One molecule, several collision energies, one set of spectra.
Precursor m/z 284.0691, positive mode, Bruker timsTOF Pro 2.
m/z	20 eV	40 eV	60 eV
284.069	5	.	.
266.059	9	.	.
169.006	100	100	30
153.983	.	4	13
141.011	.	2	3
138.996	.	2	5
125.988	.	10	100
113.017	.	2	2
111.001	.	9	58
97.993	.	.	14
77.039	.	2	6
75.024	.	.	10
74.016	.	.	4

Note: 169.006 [C8H6ClO2+] is the top peak at low CE, replaced by 125.988 [C6H3ClO+] once the energy is high.
Question: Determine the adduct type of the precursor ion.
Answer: [M+H]+
Question: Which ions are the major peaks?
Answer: 169.006 C8H6ClO2+; 153.983 C7H3ClO2+; 125.988 C6H3ClO+; 111.001 C6H4Cl+; 97.993 C5H3Cl+
Question: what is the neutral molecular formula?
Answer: C13H14ClNO4
Question: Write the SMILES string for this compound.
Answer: COc1cc(Cl)ccc1C(=O)NC1CC(C(=O)O)C1
Question: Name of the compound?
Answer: (1s,3s)-3-(4-chloro-2-methoxybenzamido)cyclobutane-1-carboxylic acid
